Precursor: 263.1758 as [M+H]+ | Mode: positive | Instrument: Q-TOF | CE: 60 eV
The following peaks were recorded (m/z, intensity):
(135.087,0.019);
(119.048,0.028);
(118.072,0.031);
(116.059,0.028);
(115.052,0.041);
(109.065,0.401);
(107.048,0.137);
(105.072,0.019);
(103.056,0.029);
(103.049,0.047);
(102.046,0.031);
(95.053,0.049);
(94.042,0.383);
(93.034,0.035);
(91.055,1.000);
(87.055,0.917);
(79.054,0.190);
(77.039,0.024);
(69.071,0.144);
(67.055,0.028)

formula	C15H22N2O2
smiles	Cc1cccc(OCCNC(=O)NC2CCCC2)c1
